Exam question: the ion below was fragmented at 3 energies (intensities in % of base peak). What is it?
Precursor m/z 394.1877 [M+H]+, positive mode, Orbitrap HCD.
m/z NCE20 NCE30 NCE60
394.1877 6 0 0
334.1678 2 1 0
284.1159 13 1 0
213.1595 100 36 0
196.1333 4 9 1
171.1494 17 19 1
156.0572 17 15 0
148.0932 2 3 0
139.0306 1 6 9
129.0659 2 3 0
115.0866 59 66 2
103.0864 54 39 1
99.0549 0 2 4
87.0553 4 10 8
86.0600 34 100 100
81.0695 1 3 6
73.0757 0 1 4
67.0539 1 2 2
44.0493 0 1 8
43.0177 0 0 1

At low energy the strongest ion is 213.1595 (C11H21N2O2+), but at high energy 86.0600 (C4H8NO+) outgrows it.
formula	C20H28ClN3O3
smiles	CC(=O)N1CCN(C(=O)NCCc2ccc(Cl)cc2)CCC12CCOCC2
